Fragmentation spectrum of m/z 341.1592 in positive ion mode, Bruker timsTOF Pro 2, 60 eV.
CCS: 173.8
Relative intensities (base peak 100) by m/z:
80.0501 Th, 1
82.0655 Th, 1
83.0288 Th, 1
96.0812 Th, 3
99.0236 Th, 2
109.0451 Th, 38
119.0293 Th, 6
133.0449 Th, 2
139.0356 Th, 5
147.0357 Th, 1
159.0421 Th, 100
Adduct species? [M+H]+
Formula: C16H19F3N4O
SMILES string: OC1(Cn2ccnn2)CCCN(Cc2cccc(C(F)(F)F)c2)C1
